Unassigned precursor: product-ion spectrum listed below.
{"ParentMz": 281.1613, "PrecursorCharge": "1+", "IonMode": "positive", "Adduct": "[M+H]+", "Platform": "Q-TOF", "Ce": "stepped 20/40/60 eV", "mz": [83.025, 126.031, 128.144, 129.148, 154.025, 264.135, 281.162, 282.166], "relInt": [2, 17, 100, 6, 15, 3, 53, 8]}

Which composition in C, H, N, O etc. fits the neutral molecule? C13H20N4O3
Common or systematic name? 5-amino-6-[4-(propan-2-yl)piperidine-1-carbonyl]-1,2,3,4-tetrahydropyrimidine-2,4-dione
Putative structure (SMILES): CC(C)C1CCN(C(=O)c2[nH]c(=O)[nH]c(=O)c2N)CC1
